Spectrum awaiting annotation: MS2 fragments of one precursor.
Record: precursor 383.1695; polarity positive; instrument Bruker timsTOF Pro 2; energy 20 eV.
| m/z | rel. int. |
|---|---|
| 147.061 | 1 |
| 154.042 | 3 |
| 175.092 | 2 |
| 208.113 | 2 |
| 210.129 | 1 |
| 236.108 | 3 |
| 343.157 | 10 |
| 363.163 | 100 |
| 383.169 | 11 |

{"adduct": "[M+H]+", "formula": "C18H21F3N4O2", "smiles": "Cn1ncc(NC(=O)N2CCC(CO)(Cc3ccc(F)cc3)C2)c1C(F)F"}
